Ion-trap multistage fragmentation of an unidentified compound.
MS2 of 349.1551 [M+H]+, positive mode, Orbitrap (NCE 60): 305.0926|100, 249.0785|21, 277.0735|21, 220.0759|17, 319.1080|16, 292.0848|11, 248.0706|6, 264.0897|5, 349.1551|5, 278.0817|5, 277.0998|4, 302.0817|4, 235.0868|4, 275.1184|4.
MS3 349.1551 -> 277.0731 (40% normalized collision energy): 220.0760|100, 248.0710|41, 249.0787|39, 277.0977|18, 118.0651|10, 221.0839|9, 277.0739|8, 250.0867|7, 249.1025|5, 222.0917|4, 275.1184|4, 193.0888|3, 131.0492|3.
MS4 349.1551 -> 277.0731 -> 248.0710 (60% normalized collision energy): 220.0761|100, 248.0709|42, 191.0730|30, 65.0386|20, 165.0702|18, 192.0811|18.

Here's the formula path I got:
C21H21N2O3+ -(C4H10N)-> C17H11NO3+ -(CHO)-> C16H10NO2+
Formula: C21H20N2O3
Smiles: CCN(CC)c1cc2oc(=O)c(-c3nc4ccccc4o3)cc2cc1C
Name: EMI56
